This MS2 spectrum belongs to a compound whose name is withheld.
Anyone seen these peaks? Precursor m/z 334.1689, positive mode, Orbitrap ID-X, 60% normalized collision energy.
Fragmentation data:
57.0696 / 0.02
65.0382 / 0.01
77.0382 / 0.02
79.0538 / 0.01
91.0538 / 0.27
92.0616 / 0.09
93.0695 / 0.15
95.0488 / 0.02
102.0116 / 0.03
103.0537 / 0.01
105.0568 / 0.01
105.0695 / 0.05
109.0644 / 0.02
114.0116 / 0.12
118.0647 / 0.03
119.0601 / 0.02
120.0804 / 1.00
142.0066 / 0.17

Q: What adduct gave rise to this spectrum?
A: [M+H]+
Q: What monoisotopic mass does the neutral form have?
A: 333.1623
Q: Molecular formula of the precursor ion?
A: C16H24N5OS+
Q: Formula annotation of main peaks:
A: 142.0066 C4H4N3OS+; 120.0804 C8H10N+; 114.0116 C3H4N3S+; 93.0695 C7H9+; 91.0538 C7H7+
Q: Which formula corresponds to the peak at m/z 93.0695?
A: C7H9+
Q: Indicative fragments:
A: 91.0538 = benzyl/tropylium, 57.0696 = butyl cation
Q: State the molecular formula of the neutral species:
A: C16H23N5OS
Q: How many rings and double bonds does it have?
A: 8
Q: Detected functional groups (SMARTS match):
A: amide; thioether; benzene ring
Q: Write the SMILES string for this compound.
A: c1(SCC(=O)NC(C)(C)C)nncn1NCc1ccc(C)cc1
